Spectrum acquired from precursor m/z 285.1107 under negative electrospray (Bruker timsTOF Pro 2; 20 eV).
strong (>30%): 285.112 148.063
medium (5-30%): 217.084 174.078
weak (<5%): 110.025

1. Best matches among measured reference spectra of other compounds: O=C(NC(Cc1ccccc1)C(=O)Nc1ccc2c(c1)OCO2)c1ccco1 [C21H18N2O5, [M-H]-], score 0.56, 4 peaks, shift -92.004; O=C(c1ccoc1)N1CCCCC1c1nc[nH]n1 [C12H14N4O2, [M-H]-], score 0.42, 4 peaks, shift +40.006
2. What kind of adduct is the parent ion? [M-H]-
3. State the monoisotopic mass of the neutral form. 286.1178
4. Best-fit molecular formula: C13H14N6O2
5. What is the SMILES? Cn1ncc2c(NCCNC(=O)c3ccco3)ncnc21
